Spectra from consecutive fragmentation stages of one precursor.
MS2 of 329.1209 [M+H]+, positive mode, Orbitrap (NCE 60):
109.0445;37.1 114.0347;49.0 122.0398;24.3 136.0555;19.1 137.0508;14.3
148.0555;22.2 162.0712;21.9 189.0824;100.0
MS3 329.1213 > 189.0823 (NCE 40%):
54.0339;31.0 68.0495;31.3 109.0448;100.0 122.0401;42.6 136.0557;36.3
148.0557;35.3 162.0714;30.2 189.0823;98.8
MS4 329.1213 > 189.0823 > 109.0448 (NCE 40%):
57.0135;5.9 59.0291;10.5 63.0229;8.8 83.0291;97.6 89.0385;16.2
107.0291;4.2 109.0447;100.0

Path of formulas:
C17H15F2N4O+ -(C6H5FN2O)-> C11H10FN2+
{"formula": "C17H14F2N4O", "smiles": "O=C(NCCc1ccn(-c2ccc(F)cc2)n1)c1ccc(F)cn1"}
